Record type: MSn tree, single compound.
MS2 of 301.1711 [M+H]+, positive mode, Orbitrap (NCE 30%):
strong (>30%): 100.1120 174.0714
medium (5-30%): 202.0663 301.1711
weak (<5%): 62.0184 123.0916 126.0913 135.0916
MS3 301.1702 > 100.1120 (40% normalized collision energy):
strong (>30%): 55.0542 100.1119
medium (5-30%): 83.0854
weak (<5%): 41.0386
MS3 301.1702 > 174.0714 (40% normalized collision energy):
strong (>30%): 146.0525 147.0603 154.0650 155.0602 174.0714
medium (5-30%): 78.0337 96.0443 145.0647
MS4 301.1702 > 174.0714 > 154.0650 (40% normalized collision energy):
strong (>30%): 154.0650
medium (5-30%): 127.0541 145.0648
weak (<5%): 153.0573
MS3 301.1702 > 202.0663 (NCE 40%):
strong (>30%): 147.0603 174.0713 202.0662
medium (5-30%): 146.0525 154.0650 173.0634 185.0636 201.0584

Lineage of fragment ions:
C18H22FN2O+ -(C12H8FNO)-> C6H14N+
C18H22FN2O+ -(C7H13NO)-> C11H9FN+ -(FH)-> C11H8N+
C18H22FN2O+ -(C6H13N)-> C12H9FNO+
Determine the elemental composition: C18H21FN2O
Assigned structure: CC1CCCN(C(=O)Cc2cccn2-c2ccc(F)cc2)C1
Putative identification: 2-[1-(4-FLUOROPHENYL)-1H-PYRROL-2-YL]-1-(3-METHYLPIPERIDIN-1-YL)ETHAN-1-ONE
